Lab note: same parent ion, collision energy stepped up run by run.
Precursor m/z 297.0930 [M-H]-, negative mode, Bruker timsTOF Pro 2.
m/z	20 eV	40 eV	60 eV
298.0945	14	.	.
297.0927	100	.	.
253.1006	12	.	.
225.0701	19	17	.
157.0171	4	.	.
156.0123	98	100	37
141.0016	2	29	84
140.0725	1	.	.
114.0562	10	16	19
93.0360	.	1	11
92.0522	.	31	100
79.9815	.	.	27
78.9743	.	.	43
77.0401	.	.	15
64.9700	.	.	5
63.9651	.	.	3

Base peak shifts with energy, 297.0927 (C13H17N2O4S-) first, then 92.0522 (C6H6N-) at the top of the ramp.
{"formula": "C13H18N2O4S", "smiles": "O=C(O)C1CCCN1CCNS(=O)(=O)c1ccccc1"}
